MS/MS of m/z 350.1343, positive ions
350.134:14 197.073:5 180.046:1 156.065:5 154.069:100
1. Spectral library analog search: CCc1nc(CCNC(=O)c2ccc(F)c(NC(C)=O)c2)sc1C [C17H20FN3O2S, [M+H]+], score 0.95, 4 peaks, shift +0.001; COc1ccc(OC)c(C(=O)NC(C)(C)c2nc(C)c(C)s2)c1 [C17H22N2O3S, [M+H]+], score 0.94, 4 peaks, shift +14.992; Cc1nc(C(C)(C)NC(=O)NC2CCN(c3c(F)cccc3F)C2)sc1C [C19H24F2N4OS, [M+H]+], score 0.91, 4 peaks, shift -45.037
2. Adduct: [M+H]+
3. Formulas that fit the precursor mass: C11H20ClN7O4 (+1.4 ppm), C17H20FN3O2S (+2.9 ppm), C20H19N3OS (+6.1 ppm), C14H24FN3O2S2 (-6.8 ppm), C14H22Cl2FN5 (+9.7 ppm); 75 CHNOPSFCl formulas within 10 ppm
4. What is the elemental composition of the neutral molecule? C17H20FN3O2S
5. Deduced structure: CC(=O)Nc1ccc(F)c(C(=O)NC(C)c2csc(C(C)C)n2)c1
6. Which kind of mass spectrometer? Bruker timsTOF Pro 2
7. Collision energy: 20 eV
8. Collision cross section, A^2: 183.2
